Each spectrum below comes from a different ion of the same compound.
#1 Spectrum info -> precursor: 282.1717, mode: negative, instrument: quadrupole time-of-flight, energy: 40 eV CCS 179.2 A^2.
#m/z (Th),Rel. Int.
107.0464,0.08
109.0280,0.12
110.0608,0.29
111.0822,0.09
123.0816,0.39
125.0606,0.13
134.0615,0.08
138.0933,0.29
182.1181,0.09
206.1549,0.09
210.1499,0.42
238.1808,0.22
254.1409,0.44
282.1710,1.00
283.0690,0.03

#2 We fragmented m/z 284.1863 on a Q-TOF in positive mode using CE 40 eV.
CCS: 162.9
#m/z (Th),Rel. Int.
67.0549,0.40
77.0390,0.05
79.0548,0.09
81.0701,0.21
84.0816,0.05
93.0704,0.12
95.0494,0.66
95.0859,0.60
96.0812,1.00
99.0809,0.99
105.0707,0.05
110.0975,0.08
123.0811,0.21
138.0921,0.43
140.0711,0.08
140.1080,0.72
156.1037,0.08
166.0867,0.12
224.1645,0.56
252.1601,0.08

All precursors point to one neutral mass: 283.1790 from 282.1717 as [M-H]-; 283.1790 from 284.1863 as [M+H]+.
formula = C15H25NO4
fragments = from the [M+H]+ precursor, 140.1080 C8H14NO+; 99.0809 C6H11O+; 96.0812 C6H10N+; 95.0859 C7H11+; 95.0494 C6H7O+
smiles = COCC1(C(=O)N2CCCC(CCC(=O)O)C2)CCC1
